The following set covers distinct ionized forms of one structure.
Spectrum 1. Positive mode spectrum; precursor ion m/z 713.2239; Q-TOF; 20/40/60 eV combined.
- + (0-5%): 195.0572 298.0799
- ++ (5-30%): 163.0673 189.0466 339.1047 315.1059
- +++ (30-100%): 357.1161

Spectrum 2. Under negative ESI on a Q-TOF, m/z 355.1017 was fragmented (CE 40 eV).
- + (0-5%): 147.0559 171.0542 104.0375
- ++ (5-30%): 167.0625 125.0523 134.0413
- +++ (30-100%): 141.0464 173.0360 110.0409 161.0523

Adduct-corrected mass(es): 356.1083 from 713.2239 as [2M+H]+, 356.1090 from 355.1017 as [M-H]-.
1. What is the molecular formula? C18H14F2N4O2
2. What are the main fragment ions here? from the [M-H]- precursor, 173.0360 C9H5N2O2-, 167.0625 C8H8FN2O-, 161.0523 C9H6FN2-, 141.0464 C9H5N2-, 110.0409 C6H5FN-
3. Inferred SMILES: CC(=O)Nc1cc(NC(=O)c2cnn(-c3ccccc3F)c2)ccc1F
